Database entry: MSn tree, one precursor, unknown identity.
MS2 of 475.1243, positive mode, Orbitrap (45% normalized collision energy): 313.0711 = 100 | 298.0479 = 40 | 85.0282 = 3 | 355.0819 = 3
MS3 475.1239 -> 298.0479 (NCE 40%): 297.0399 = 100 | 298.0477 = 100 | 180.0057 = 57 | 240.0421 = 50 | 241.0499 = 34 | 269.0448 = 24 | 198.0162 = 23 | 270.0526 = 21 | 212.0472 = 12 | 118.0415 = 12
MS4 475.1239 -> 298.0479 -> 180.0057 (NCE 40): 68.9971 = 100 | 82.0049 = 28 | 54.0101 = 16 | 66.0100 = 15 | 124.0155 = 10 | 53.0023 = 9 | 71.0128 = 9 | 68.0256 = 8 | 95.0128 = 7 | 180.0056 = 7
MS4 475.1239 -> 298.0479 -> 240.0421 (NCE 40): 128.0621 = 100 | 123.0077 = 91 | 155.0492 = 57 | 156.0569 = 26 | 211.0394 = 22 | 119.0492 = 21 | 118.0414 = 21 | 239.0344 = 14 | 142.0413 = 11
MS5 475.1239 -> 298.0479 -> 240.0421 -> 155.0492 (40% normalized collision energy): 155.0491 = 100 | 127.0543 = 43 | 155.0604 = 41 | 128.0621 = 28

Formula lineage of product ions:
C23H23O11+ -(C7H13O5)-> C16H10O6+ -(C2H2O2)-> C14H8O4+
1. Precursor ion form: [M+H]+
2. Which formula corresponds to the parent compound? C23H22O11
3. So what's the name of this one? 5-Methoxy-4'-(beta-D-glucopyranosyloxy)-6,7-(methylenedioxy)isoflavone
4. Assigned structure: COc1c2c(cc3occ(-c4ccc(OC5OC(CO)C(O)C(O)C5O)cc4)c(=O)c13)OCO2
